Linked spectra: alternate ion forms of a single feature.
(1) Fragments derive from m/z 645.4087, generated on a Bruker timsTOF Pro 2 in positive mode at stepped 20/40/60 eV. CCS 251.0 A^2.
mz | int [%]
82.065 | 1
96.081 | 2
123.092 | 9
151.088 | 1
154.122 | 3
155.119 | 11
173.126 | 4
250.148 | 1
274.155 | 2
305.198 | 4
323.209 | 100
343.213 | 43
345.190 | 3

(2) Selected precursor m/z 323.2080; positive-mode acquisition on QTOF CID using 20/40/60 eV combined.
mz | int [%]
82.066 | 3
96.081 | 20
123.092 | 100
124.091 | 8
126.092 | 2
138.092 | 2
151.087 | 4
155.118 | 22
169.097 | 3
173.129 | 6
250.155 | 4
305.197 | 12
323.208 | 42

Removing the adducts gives 322.2007 from 645.4087 as [2M+H]+; 322.2007 from 323.2080 as [M+H]+.
formula	C16H26N4O3
fragments	from the [M+H]+ precursor, 305.197 C16H25N4O2+; 173.129 C8H17N2O2+; 155.118 C8H15N2O+; 123.092 C7H11N2+; 96.081 C6H10N+
smiles	CNC(=O)CC1(O)CCCN(C(=O)Cc2c(C)nn(C)c2C)C1
